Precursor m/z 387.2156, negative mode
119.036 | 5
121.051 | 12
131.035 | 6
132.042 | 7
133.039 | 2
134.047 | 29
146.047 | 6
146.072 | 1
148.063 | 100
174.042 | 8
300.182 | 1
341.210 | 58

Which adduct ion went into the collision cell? [M+HCOO]-
Which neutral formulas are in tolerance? C18H26N6O (+1.7 ppm), C17H31ClN4O (-3.6 ppm), C11H31N6O4P (+8.6 ppm); 26 CHNOPSFCl formulas within 10 ppm
Which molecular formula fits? C18H26N6O
Q: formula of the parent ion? C19H27N6O3-
Determine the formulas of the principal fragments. 341.210 C18H25N6O-, 174.042 C7H4N5O-, 148.063 C6H6N5-, 134.047 C5H4N5-, 121.051 C5H5N4-
Q: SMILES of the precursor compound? CC1(C)C2CCC(CCNC(=O)Cn3cnc4c(N)ncnc43)C1C2
MS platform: Bruker timsTOF Pro 2
Energy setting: 40 eV
Collision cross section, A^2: 199.1
